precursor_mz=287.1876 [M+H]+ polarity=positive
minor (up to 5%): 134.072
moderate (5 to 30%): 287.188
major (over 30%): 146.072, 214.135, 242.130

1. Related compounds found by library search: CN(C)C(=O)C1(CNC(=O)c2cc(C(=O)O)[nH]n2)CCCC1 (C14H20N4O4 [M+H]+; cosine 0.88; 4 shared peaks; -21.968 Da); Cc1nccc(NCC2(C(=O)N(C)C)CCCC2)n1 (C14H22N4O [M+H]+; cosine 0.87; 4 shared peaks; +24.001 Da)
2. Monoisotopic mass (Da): 286.1794
3. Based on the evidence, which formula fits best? C16H22N4O
4. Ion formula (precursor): C16H23N4O+
5. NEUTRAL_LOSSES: C2H7N (dimethylamine or ethylamine) to 242.130
6. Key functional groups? amide; nitrile; pyridine
7. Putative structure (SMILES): Cc1ccc(C#N)c(NCC2(C(=O)N(C)C)CCCC2)n1
8. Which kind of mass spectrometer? Bruker timsTOF Pro 2
9. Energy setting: 20 eV
10. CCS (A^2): 169.0
